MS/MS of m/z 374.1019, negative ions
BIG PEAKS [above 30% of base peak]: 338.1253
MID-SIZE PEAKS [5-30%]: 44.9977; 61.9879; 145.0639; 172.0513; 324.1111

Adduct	[M+Cl]-
Formula	C17H17N5O3
Fragments	338.1253 C17H16N5O3-; 324.1111 C16H14N5O3-
Groups	amide; methoxy; benzene ring
Smiles	n1ncn(-c2cc(NC(=O)c3cccc(OC)c3OC)ccc2C)n1
Instrument	Orbitrap ID-X
Collision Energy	stepped or merged NCE 15/20/60
